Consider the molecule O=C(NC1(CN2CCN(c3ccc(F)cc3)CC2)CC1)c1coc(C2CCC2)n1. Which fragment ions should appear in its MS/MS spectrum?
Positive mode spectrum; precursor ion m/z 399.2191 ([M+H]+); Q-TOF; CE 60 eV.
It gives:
MAJOR (over 30%):
150.0556 [C8H8NO2+]
MODERATE (5 to 30%):
67.0553 [C5H7+] / 94.0658 / 122.0243 [C6H4NO2+] / 122.0608 / 138.0719 [C8H9FN+]
MINOR (up to 5%):
122.0409 [C7H5FN+] / 136.0571 [C8H7FN+] / 168.0659 / 181.1144 [C10H14FN2+] / 191.0823 [C10H11N2O2+]
